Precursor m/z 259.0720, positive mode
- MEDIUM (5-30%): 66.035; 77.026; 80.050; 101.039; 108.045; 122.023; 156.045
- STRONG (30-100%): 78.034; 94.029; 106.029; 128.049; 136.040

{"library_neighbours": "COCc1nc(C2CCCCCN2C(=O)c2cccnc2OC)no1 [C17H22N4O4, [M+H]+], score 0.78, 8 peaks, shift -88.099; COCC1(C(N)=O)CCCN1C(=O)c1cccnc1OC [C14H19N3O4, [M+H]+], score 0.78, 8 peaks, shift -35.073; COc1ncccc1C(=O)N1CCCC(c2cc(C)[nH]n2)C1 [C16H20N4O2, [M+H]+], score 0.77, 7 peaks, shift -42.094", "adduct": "[M+H]+", "neutral_mass": "258.0641", "formula": "C13H10N2O4", "groups": "amide; benzene ring; pyridine", "smiles": "O=C(Nc1ccc2c(c1)OCO2)c1ccc(=O)[nH]c1", "instrument": "Bruker timsTOF Pro 2", "collision_energy": "60 eV", "ccs": "161.8"}
